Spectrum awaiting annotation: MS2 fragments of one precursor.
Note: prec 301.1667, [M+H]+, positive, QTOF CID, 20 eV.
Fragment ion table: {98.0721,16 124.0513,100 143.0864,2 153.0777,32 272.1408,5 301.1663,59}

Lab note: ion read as [M+H]+, so M = 301.1667 - 1.0073 = 300.1594 Da.
Accurate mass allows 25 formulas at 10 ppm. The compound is C16H20N4O2 (+2.7 ppm, 9 rings plus double bonds).
Here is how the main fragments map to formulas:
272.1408 C15H18N3O2+, loss of CH3N
153.0777 C6H9N4O+, loss of C10H12O
124.0513 C5H6N3O+, loss of C11H15NO
98.0721 C4H8N3+, loss of C12H13NO2
The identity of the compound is c1(C(=O)NCC2CCOC2c2ccccc2)cnn(C)c1N, formula C16H20N4O2.
